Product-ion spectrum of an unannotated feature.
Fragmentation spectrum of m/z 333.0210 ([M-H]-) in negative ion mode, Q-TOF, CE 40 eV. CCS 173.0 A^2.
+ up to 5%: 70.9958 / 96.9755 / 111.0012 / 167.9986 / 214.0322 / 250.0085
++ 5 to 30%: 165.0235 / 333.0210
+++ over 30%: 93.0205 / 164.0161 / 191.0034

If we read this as [M-H]-, the neutral should be 333.0210 + 1.0073 = 334.0283 Da.
formula_candidates=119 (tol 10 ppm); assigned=C14H11ClN4O2S; error=-2.5 ppm; rdbe=11
What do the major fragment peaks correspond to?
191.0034 C7H3N4OS-, loss of C7H7ClO
165.0235 C6H5N4S-, loss of C8H5ClO2
Solution: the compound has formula C14H11ClN4O2S and SMILES O=C(Cc1csc(-c2nnc[nH]2)n1)OCc1ccc(Cl)cc1.
